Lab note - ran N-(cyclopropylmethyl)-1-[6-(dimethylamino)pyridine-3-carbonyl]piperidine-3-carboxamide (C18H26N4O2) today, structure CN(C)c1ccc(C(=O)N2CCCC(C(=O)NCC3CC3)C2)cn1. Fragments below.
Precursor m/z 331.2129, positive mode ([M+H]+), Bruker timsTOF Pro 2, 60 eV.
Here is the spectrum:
Big peaks (30-100%): 94.066 [C6H8N+] 149.071 [C8H9N2O+]. Mid-size peaks (5-30%): 79.042 [C5H5N+] 80.050 [C5H6N+] 92.050 [C6H6N+] 93.058 [C6H7N+] 106.053 [C6H6N2+] 121.077 [C7H9N2+].
CCS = 186.9
